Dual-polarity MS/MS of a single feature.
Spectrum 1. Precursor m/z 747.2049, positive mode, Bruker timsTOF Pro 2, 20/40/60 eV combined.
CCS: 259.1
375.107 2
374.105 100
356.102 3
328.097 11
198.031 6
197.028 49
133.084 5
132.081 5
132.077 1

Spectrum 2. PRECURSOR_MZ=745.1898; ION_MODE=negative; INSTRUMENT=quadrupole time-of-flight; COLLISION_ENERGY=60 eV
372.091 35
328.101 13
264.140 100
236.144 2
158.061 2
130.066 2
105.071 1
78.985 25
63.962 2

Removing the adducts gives 373.0988 from 747.2049 as [2M+H]+; 373.0985 from 745.1898 as [2M-H]-.
Deduce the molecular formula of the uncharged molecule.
C19H19NO5S
MS2 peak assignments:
from the [2M-H]- precursor, 372.091 C19H18NO5S-, 328.101 C18H18NO3S-, 78.985 CH3O2S-
Candidate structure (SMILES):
CS(=O)(=O)Cc1cccc(C(=O)N2Cc3ccccc3CC2C(=O)O)c1
